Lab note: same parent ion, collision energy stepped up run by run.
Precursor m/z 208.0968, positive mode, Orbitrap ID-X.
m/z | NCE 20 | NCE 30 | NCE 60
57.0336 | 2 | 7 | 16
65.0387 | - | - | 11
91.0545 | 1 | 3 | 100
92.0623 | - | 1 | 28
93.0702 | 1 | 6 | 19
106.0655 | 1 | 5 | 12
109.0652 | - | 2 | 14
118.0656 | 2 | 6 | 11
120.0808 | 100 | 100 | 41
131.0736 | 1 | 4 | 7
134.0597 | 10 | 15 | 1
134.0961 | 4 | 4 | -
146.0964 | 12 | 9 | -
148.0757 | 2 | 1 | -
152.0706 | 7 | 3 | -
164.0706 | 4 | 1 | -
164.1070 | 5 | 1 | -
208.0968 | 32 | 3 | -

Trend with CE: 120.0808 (C8H10N+) dominant early, 91.0545 (C7H7+) dominant late.
Adduct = [M+H]+
Fragments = 146.0964 C10H12N+, 134.0597 C8H8NO+, 120.0808 C8H10N+, 118.0656 C8H8N+, 106.0655 C7H8N+, 93.0702 C7H9+, 92.0623 C7H8+, 91.0545 C7H7+
Formula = C11H13NO3
Smiles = Cc1cccc(N2CC(CO)OC2=O)c1
Name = Toloxatone
